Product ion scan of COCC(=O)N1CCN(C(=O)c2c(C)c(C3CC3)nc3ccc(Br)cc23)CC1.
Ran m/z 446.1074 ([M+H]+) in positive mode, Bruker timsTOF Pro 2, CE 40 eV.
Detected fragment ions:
130.086,3%[C6H12NO2+] 180.081,4%[C13H10N+] 181.089,27%[C13H11N+] 183.105,3%[C13H13N+] 244.984,4% 260.007,20%[C13H11BrN+] 261.015,9% 262.023,21%[C13H13BrN+] 288.003,33%[C14H11BrNO+] 446.108,100%[C21H25BrN3O3+]
